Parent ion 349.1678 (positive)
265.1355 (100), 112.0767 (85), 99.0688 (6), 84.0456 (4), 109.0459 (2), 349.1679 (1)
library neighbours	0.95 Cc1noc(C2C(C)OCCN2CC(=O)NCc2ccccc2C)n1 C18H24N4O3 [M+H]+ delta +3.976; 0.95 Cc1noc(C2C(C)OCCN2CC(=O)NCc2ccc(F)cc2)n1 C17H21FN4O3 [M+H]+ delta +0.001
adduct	[M+H]+
formula	C17H21FN4O3
diagnostic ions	109.0459 = fluorobenzyl
smiles	Cc1noc(C2C(C)OCCN2CC(=O)NCc2ccccc2F)n1
instrument	Bruker timsTOF Pro 2
collision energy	stepped 20/40/60 eV
ccs	179.9
